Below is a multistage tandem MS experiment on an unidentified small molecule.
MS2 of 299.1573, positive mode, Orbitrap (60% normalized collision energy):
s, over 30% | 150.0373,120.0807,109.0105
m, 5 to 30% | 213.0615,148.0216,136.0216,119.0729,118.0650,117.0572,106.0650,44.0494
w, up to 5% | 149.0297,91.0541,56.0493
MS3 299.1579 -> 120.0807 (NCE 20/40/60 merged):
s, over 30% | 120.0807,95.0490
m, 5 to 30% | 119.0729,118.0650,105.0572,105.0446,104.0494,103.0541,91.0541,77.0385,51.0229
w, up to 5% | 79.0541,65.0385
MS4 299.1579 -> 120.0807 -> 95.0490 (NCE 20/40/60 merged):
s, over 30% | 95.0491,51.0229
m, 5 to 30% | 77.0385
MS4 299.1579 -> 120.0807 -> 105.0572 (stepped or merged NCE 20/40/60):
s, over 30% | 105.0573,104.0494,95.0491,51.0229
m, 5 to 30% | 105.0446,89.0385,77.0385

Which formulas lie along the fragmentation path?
C18H23N2S+ -(C10H13NS)-> C8H10N+ -(CH3)-> C7H7N+
Which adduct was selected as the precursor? [M+H]+. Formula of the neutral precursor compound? C18H22N2S. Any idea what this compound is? Vortioxetine. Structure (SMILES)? Cc1ccc(Sc2ccccc2N2CCNCC2)c(C)c1.
